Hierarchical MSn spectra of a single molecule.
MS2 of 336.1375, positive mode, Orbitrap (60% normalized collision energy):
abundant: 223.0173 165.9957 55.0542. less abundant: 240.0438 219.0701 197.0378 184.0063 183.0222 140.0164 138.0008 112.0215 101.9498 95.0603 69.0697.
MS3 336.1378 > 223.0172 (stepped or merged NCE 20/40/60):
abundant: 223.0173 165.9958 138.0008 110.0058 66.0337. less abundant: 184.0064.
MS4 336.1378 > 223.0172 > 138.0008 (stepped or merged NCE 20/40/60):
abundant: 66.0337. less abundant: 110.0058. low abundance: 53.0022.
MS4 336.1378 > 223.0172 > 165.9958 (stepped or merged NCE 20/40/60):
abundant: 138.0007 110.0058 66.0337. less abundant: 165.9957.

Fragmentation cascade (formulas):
C16H22N3O3S+ -(C7H15N)-> C9H7N2O3S+ -(C2H3NO)-> C7H4NO2S+
Adduct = [M+H]+
Formula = C16H21N3O3S
Smiles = Cn1c(=O)c2cc(C(=O)NC3CCCCCC3)sc2n(C)c1=O
